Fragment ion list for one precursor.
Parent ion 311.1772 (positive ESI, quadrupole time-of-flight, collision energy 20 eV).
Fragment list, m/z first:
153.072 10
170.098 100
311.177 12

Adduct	[M+H]+
Precursor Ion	C16H24FN2O3+
Fragments	170.098 C9H13FNO+; 153.072 C9H10FO+
Formula	C16H23FN2O3
Groups	alcohol; urea; benzene ring; aryl fluoride
Smiles	CC(COc1ccccc1F)NC(=O)NC1CCC(O)CC1
